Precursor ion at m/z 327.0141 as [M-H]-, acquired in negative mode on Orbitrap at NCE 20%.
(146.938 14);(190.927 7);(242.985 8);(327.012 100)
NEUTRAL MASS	328.0211
FORMULA	C16H13BrN2O
PRECURSOR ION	C16H12BrN2O-
